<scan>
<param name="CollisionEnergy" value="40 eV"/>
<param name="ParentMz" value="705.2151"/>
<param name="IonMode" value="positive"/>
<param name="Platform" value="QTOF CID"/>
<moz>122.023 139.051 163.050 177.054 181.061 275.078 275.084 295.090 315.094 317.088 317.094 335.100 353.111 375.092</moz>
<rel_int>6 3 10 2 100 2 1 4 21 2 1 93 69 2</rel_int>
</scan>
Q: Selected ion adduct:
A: [2M+H]+
Q: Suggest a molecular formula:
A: C17H15F3N2O3
Q: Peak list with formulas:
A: 335.100 C17H14F3N2O2+, 315.094 C17H13F2N2O2+, 181.061 C8H9N2O3+
Q: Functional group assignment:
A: amide, alcohol, benzene ring, pyridine, pyrrolidine, trifluoromethyl
Q: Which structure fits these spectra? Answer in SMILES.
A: O=C(c1cccc(=O)[nH]1)N1CC(O)CC1c1cccc(C(F)(F)F)c1
